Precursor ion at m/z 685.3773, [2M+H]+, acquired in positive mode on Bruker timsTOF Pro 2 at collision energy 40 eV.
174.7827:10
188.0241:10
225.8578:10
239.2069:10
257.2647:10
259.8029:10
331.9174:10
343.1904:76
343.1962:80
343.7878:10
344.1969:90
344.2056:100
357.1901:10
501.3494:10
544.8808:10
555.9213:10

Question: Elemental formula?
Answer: C19H23FN4O
Question: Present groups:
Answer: tertiary amine, benzene ring, morpholine, aryl fluoride
Question: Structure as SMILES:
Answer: Fc1cccc(C2CN(Cc3nnc(C4CC4)n3C3CC3)CCO2)c1
